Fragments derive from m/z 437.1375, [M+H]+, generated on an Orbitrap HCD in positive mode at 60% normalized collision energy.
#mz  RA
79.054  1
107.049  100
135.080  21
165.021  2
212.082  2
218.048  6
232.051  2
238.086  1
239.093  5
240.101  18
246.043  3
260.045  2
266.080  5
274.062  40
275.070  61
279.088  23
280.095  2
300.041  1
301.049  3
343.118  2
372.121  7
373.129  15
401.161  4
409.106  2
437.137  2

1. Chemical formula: C23H21ClN4O3
2. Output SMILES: CCOc1ccc(CC(=O)Nc2cc(-c3cn4nc(OC)ccc4n3)ccc2Cl)cc1
